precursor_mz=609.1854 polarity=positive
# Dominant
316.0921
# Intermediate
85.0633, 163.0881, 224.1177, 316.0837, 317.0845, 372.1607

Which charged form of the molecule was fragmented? [2M+Na]+. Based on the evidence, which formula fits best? C14H13F2N3O2. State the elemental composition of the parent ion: C28H26F4N6NaO4+. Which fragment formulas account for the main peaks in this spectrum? 85.0633 C5H9O+. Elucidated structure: O=C(Nc1cc(-c2c(F)cccc2F)[nH]n1)C1CCCO1. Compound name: N-[5-(2,6-difluorophenyl)-1H-pyrazol-3-yl]oxolane-2-carboxamide. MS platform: Bruker timsTOF Pro 2. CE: 60 eV. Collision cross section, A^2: 244.8.
